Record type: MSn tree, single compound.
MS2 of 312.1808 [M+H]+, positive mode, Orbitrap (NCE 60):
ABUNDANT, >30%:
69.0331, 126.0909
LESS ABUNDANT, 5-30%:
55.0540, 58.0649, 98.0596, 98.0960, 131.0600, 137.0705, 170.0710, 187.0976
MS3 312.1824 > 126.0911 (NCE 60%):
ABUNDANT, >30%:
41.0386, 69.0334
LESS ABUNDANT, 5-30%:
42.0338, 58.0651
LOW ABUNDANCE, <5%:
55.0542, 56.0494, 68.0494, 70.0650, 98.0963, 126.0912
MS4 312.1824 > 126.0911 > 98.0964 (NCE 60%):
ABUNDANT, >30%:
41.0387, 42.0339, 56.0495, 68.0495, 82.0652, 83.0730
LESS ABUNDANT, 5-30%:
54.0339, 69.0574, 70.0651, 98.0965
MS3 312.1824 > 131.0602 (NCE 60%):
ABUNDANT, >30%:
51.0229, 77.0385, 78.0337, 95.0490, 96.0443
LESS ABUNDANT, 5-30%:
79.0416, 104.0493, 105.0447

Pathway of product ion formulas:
C17H22N5O+ -(C10H10N4)-> C7H12NO+ -(CO)-> C6H12N+
C17H22N5O+ -(C9H15N3O)-> C8H7N2+
What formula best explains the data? C17H21N5O. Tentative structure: C(C(C)Nc1cc(-c2ccccn2)nc(C)n1)N1CCCC1=O.
